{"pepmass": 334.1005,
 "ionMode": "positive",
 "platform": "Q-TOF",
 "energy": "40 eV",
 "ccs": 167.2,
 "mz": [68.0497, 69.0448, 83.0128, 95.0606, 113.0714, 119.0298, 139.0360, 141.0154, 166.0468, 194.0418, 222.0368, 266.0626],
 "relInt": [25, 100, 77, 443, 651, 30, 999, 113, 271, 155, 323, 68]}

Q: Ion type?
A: [M+H]+
Q: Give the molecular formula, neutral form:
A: C16H13F2N3O3
Q: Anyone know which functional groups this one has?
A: ester; benzene ring; pyrazole; aryl fluoride
Q: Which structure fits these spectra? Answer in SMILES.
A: C(=O)(Cc1coc(-c2ccc(F)c(F)c2)n1)OCCn1cccn1
